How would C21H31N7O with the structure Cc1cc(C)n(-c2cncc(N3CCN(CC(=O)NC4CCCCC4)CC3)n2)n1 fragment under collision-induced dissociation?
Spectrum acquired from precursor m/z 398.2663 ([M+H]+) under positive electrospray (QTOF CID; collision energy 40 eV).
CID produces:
n, mass, Abundance, Annotation
1, 82.0656, 23, C5H8N+
2, 175.0986, 29, C9H11N4+
3, 190.1098, 79, C9H12N5+
4, 214.1095, 79, C11H12N5+
5, 216.1253, 543, C11H14N5+
6, 228.1255, 37, C12H14N5+
7, 230.1383, 29, C12H16N5+
8, 242.1409, 284, C13H16N5+
9, 256.1437, 56, 
10, 271.1671, 999, C14H19N6+
11, 398.2678, 36, C21H32N7O+
